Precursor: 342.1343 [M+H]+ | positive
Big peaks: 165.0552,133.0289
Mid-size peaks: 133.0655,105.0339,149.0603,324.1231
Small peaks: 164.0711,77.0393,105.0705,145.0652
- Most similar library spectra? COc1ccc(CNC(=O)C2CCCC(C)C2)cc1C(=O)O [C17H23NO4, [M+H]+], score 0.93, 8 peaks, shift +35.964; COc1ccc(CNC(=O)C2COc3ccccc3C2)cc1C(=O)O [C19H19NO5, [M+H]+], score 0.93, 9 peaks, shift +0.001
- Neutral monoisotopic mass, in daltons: 341.1263
- What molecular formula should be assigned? C19H19NO5
- Fragment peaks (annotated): 165.0552 C9H9O3+, 133.0655 C9H9O+, 133.0289 C8H5O2+
- Groups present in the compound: carboxylic acid; amide; methoxy; benzene ring
- Give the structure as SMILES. COc1ccc(CNC(=O)C2CCOc3ccccc32)cc1C(=O)O
- MS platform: Bruker timsTOF Pro 2
- CE: 40 eV
- Collision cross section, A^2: 180.9
